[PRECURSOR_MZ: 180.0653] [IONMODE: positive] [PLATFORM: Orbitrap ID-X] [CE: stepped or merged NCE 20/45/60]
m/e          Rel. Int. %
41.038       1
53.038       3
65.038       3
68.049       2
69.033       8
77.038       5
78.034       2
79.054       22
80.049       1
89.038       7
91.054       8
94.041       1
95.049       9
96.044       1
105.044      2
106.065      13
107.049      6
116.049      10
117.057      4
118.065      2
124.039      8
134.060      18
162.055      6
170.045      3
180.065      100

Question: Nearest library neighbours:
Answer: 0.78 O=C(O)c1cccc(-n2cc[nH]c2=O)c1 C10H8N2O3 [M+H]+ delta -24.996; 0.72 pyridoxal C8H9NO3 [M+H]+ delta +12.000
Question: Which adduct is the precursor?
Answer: [M+H]+
Question: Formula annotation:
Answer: C9H9NO3
Question: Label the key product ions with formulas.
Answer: 162.055 C9H8NO2+, 134.060 C8H8NO+, 124.039 C6H6NO2+, 117.057 C8H7N+, 116.049 C8H6N+, 106.065 C7H8N+
Question: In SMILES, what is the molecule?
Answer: O=C(O)c1cc(C2CC2)[nH]c(=O)c1
